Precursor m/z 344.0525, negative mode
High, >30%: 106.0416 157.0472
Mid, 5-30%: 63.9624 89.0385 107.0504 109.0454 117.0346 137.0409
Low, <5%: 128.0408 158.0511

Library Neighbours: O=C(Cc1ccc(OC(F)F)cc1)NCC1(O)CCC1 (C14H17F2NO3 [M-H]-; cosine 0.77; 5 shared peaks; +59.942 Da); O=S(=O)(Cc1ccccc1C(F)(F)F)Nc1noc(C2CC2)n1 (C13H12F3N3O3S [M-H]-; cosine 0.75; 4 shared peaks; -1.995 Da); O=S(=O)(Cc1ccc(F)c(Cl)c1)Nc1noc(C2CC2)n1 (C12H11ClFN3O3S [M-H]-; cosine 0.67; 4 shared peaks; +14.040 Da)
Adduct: [M-H]-
Formula: C13H13F2N3O4S
Smiles: C=CCn1c(S(=O)(=O)Cc2ccc(OC(F)F)cc2)n[nH]c1=O
Instrument: Bruker timsTOF Pro 2
Collision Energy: 60 eV
Ccs: 164.4
